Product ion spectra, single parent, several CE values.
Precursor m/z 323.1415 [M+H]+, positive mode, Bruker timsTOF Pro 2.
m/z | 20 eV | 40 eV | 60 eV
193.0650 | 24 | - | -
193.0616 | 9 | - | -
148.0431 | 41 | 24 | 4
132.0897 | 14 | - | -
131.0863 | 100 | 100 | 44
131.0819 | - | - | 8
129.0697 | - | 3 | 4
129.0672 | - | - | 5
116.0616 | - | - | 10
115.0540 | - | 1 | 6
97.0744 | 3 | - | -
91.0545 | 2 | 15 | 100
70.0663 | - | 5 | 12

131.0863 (C10H11+) dominates at low energy and 91.0545 (C7H7+) at high energy.
formula	C16H22N2O3S
smiles	CS(=O)(=O)N1CCCC1C(=O)NC1CCCc2ccccc21
